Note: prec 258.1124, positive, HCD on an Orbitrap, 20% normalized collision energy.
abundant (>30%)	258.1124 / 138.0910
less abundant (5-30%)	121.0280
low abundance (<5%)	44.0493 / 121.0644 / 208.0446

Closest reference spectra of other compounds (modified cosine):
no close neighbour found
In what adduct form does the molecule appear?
[M+H]+
Formula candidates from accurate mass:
C15H15NO3 (-0.3 ppm), C9H21Cl2N3O (-4.1 ppm), C10H15F4NO2 (+4.8 ppm); 13 CHNOPSFCl formulas within 5 ppm
Which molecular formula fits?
C15H15NO3
Which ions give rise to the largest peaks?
138.0910 C8H12NO+, 121.0280 C7H5O2+
Proposed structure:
C1C(c2ccco2)CCN1C(=O)c1ccccc1O
